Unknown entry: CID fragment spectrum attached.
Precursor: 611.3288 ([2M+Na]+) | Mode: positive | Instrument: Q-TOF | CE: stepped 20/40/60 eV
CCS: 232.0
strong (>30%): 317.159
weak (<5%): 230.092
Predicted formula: C14H22N4O3. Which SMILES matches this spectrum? COc1ccnc(N2CCCC(O)(CC(=O)N(C)C)C2)n1.
